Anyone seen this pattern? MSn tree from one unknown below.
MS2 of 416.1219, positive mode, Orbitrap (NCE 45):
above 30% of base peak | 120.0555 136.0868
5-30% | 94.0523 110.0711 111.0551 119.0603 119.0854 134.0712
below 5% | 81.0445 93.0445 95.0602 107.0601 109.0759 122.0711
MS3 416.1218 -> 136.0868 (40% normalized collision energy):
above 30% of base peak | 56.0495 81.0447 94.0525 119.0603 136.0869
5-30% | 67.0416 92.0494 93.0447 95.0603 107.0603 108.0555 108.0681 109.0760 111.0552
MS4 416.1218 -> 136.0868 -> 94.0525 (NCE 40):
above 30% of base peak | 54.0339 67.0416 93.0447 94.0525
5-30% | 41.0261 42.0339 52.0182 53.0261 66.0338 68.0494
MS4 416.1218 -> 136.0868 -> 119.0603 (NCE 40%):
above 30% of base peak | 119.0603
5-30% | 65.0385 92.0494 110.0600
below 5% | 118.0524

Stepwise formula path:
C21H17F3N3O3+ -(C14H7F3O3)-> C7H10N3+ -(C2H4N)-> C5H6N2+
C21H17F3N3O3+ -(C14H7F3O3)-> C7H10N3+ -(H3N)-> C7H7N2+
adduct: [M+H]+
formula: C21H16F3N3O3
class: Organoheterocyclic compounds > Benzoxazepines
smiles: O=C1c2cc(-c3ccc(OC(F)(F)F)cc3)ccc2OCCN1Cc1ncccn1
name: Eleclazine
